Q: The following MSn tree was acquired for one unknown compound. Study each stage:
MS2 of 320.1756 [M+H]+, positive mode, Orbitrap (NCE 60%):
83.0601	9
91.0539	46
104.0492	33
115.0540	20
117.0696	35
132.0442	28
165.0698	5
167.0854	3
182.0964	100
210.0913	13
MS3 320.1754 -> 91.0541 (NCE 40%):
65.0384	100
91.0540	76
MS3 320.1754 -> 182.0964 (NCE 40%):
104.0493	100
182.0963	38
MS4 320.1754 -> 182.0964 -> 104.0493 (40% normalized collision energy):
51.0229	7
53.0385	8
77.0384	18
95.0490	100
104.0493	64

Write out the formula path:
C20H22N3O+ -(C7H10N2O)-> C13H12N+ -(C6H6)-> C7H6N+
{"formula": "C20H21N3O", "class": "Benzene and substituted derivatives / Diphenylmethanes", "smiles": "Cc1nccn1CCC(C(N)=O)(c1ccccc1)c1ccccc1", "name": "Imidafenacin"}
